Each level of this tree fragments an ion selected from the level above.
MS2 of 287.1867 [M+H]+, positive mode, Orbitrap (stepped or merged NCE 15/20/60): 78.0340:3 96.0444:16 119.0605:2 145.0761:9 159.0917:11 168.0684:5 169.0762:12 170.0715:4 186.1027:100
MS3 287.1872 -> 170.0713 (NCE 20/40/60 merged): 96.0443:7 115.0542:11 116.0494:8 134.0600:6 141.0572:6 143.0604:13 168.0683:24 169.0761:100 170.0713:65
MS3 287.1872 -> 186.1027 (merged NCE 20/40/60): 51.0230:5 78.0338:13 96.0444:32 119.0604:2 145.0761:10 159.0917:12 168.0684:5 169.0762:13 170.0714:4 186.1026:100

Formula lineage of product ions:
C16H23N4O+ -(C6H15NO)-> C10H8N3+
C16H23N4O+ -(C5H11NO)-> C11H12N3+
Empirical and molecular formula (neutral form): C16H22N4O. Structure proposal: Cc1nn(-c2ccccn2)c(C)c1CNCC1CCCO1.
